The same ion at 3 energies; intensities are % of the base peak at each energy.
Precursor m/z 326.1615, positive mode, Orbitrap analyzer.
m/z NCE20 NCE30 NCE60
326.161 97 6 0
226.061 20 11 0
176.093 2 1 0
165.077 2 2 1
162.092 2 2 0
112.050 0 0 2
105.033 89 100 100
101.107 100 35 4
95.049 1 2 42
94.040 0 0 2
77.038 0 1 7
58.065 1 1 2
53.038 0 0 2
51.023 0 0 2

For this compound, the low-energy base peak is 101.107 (C5H13N2+) and the high-energy base peak is 105.033 (C7H5O+).
Question: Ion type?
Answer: [M+H]+
Question: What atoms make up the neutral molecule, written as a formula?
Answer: C17H19N5O2
Question: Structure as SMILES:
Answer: Nc1nccnc1C(=O)N1CCCN(C(=O)c2ccccc2)CC1
